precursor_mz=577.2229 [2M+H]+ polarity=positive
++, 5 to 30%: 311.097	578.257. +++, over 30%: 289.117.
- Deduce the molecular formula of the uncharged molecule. C16H14F2N2O
- Which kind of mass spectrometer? Bruker timsTOF Pro 2
- Collision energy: 20 eV
- Collision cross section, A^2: 222.0
